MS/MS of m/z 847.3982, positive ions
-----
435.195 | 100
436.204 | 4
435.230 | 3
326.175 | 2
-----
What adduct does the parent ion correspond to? [2M+Na]+. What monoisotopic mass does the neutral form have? 412.2045. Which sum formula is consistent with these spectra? C21H28N6OS. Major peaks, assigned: 435.195 C21H28N6NaOS+. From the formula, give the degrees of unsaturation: 11. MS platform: Bruker timsTOF Pro 2. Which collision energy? 40 eV. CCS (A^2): 282.6.
